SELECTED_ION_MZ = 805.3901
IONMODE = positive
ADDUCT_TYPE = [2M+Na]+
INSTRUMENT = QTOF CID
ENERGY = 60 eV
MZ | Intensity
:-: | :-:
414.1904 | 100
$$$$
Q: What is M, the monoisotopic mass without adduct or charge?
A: 391.2008
Q: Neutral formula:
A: C22H25N5O2
